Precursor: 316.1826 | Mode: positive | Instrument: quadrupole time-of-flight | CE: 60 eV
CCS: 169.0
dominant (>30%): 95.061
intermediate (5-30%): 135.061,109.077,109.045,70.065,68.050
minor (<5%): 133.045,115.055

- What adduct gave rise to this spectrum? [M+H]+
- Which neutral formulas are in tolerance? C10H24ClF2N7 (+1.1 ppm), C18H22FN3O (+2.0 ppm), C14H28ClF2NO2 (-7.4 ppm), C13H25N5O2S (+7.7 ppm), C11H27FN3O4P (+9.5 ppm); 22 CHNOPSFCl formulas within 10 ppm
- Neutral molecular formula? C18H22FN3O
- Are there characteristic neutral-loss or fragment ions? 109.045 = fluorobenzyl; 70.065 = pyrrolinium (proline/pyrrolidine immonium)
- Best-matching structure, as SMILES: Cn1cc(CCC(=O)N2CCCC2Cc2cccc(F)c2)cn1
